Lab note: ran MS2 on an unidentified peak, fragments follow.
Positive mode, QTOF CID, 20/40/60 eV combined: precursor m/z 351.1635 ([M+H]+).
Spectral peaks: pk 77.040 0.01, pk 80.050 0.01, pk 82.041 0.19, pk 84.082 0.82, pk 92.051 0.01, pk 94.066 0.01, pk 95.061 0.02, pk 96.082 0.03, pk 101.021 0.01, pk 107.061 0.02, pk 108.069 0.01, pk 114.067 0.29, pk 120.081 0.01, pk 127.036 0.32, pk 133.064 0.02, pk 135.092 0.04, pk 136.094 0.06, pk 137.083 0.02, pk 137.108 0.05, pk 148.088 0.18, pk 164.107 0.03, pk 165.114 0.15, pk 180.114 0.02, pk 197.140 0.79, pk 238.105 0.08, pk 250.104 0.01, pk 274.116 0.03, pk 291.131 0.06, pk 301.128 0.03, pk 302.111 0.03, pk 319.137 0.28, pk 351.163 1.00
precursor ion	C17H21F2N4O2+
fragments	127.036 C7H5F2+; 114.067 C4H8N3O+; 84.082 C5H10N+
formula	C17H20F2N4O2
name	2-(2,3-difluorophenyl)-1-{2-[3-(methoxymethyl)-1H-1,2,4-triazol-5-yl]piperidin-1-yl}ethan-1-one
smiles	COCc1n[nH]c(C2CCCCN2C(=O)Cc2cccc(F)c2F)n1
